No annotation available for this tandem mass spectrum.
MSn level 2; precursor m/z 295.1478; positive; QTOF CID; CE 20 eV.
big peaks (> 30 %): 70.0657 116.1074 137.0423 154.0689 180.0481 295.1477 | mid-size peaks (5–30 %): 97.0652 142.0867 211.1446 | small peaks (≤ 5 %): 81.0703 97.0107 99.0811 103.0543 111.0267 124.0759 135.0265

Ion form [M+H]+; neutral M computed as 295.1478 - 1.0073 = 294.1405.
Exam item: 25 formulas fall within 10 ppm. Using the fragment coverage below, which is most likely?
C15H22N2O2S +1.1 ppm, 100%
C12H23FN2O3S -2.8 ppm, 57%
C12H20F2N2O4 +4.8 ppm, 44%
C8H19FN8OS +6.3 ppm, 91%
C13H21F3N2S +9.4 ppm, 47%
best_formula=C15H22N2O2S ppm_error=+1.1 rdbe=6
How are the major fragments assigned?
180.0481 C9H10NOS+, loss of C6H13NO
154.0689 C8H12NS+, loss of C7H11NO2
137.0423 C8H9S+, loss of C7H14N2O2
116.1074 C6H14NO+, loss of C9H9NOS
70.0657 C4H8N+, loss of C11H15NO2S; pyrrolinium (proline/pyrrolidine immonium)
Product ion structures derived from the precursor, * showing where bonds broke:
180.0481 *C(=O)N1CCCC1c1cccs1
154.0689 *N1CCCC1c1cccs1
137.0423 *CCCC(*)c1cccs1
116.1074 *NCCC1CCCO1
The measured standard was N-[2-(oxolan-2-yl)ethyl]-2-(thiophen-2-yl)pyrrolidine-1-carboxamide (C15H22N2O2S), SMILES O=C(NCCC1CCCO1)N1CCCC1c1cccs1.
